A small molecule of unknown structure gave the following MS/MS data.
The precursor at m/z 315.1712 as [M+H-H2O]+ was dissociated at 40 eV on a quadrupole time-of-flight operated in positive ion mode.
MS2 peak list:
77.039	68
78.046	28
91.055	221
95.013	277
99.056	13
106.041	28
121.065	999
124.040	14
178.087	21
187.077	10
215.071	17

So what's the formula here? C18H24N2O4
Which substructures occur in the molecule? amide, tertiary amine, benzene ring, piperazine
Structure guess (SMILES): c12ccc(CN3CCN(C(=O)C4COCCO4)CC3)cc1CCO2
